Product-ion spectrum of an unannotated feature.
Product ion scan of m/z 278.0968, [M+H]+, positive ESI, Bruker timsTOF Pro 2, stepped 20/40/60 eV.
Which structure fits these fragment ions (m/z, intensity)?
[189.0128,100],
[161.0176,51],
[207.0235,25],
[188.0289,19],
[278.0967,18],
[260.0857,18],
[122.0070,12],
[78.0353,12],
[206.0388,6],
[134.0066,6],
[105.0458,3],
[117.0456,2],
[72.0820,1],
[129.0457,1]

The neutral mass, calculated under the [M+H]+ assumption, is 278.0968 - 1.0073 = 277.0895 Da.
Accurate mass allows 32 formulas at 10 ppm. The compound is C13H15N3O2S (+3.7 ppm, 8 rings plus double bonds).
Peak-by-peak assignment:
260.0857 C13H14N3OS+, loss of water (H2O)
206.0388 C9H8N3OS+, loss of C4H8O
189.0128 C9H5N2OS+, loss of C4H11NO
188.0289 C9H6N3S+, loss of C4H10O2
161.0176 C8H5N2S+, loss of C5H11NO2
78.0353 C5H4N+, loss of C8H12N2O2S
Possible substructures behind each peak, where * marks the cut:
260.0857 *CC(CC)NC(=O)c1csc(-c2ccccn2)n1
206.0388 *NC(=O)c1csc(-c2ccccn2)n1
189.0128 *C(=O)c1csc(-c2ccccn2)n1
161.0176 *c1csc(-c2ccccn2)n1
Taken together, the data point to N-[(2R)-1-hydroxybutan-2-yl]-2-(pyridin-2-yl)-1,3-thiazole-4-carboxamide (C13H15N3O2S; CCC(CO)NC(=O)c1csc(-c2ccccn2)n1).
